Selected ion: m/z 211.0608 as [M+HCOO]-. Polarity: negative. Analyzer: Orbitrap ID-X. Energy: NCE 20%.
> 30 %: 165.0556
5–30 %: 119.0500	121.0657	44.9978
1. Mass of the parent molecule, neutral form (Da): 166.0630
2. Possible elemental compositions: C7H12F2S (-1.1 ppm), C9H10O3 (-2.4 ppm), C4H11ClN4O (+2.8 ppm)
3. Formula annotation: C9H10O3
4. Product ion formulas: 165.0556 C9H9O3-, 121.0657 C8H9O-, 119.0500 C8H7O-, 44.9978 CHO2-
5. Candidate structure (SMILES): O=C(O)CCc1cccc(O)c1
6. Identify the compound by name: 3-(3-hydroxyphenyl)propanoic acid
